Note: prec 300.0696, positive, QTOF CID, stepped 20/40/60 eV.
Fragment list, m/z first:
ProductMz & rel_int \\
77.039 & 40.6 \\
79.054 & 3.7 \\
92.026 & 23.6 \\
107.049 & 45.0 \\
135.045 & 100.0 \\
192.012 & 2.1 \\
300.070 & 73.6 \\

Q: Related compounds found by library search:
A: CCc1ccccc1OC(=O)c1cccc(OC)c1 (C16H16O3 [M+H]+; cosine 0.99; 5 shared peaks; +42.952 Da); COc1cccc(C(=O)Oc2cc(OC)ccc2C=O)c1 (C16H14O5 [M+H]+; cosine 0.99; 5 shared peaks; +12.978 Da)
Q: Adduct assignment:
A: [M+H-NH3]+
Q: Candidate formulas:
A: C9H22ClN4O2PS (-0.3 ppm), C16H16N2O3S (+2.2 ppm), C10H19Cl2FN4O2 (+6.2 ppm); 66 CHNOPSFCl formulas within 10 ppm
Q: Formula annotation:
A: C16H16N2O3S
Q: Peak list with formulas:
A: 135.045 C8H7O2+; 107.049 C7H7O+; 92.026 C6H4O+; 79.054 C6H7+; 77.039 C6H5+
Q: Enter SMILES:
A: COc1cccc(C(=O)Nc2sc3c(c2C(N)=O)CCC3)c1
